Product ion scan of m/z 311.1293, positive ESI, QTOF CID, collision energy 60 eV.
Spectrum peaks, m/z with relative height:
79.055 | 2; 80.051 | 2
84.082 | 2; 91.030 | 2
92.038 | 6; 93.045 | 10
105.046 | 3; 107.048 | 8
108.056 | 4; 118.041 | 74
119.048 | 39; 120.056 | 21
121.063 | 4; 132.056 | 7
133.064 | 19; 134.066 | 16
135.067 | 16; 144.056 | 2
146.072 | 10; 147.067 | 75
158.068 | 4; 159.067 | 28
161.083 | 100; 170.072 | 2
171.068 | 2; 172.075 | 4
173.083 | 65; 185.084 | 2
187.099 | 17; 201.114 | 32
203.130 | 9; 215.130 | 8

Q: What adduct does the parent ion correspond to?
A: [M+H]+
Q: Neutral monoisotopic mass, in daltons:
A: 310.1212
Q: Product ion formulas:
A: 201.114 C11H13N4+; 187.099 C10H11N4+; 173.083 C9H9N4+; 161.083 C8H9N4+; 159.067 C8H7N4+; 147.067 C7H7N4+; 120.056 C6H6N3+; 118.041 C6H4N3+
Q: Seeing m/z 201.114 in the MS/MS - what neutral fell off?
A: CH6N2O2S
Q: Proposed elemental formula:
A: C12H18N6O2S
Q: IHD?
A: 7
Q: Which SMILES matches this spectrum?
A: NS(=O)(=O)NCC1CCCN(c2ncnc3[nH]ccc23)C1
Q: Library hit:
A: N-[(1-{7H-pyrrolo[2,3-d]pyrimidin-4-yl}piperidin-3-yl)methyl]aminosulfonamide
